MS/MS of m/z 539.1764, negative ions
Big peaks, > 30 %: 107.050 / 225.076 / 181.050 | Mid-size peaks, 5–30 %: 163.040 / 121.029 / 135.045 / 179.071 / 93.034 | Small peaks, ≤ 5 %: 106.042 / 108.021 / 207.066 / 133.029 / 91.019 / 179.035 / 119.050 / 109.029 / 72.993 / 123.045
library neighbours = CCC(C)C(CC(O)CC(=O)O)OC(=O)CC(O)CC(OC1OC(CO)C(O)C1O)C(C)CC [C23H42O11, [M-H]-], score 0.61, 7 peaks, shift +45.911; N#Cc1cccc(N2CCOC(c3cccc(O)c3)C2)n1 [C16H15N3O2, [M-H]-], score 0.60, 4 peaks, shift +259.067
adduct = [M+HCOO]-
formula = C24H30O11
fragments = 225.076 C11H13O5-, 181.050 C9H9O4-, 163.040 C9H7O3-, 121.029 C7H5O2-, 107.050 C7H7O-
rdbe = 10
class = Carbohydrates and carbohydrate conjugates
smiles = CC(O)C(O)(Cc1ccc(O)cc1)C(=O)OCc1ccc(OC2OC(CO)C(O)C(O)C2O)cc1
name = challenge-204
instrument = Orbitrap ID-X
collision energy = NCE 60%
